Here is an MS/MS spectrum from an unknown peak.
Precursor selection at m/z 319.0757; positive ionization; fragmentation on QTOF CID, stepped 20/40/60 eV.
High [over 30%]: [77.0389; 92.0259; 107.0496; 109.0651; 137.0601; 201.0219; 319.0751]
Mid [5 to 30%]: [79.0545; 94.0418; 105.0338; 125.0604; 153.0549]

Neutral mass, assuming [M+H]+: 319.0757 - 1.0073 = 318.0684 Da.
Taking C15H14N2O4S from the 79 candidates at 10 ppm (+3.1 ppm error, RDBE 10).
Candidate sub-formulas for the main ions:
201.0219 C8H9O4S+, loss of C7H6N2
137.0601 C8H9O2+, loss of C7H6N2O2S
109.0651 C7H9O+, loss of C8H6N2O3S
107.0496 C7H7O+, loss of C8H8N2O3S
94.0418 C6H6O+, loss of C9H9N2O3S
92.0259 C6H4O+, loss of C9H11N2O3S
77.0389 C6H5+, loss of C9H10N2O4S; phenyl
Likely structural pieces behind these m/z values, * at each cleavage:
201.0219 *S(=O)(=O)c1cc(OC)ccc1OC
137.0601 *c1cc(OC)ccc1OC
Solution: 1-(2,5-dimethoxybenzenesulfonyl)-1H-1,3-benzodiazole (C15H14N2O4S), SMILES COc1ccc(OC)c(S(=O)(=O)n2cnc3ccccc32)c1.
Caveat: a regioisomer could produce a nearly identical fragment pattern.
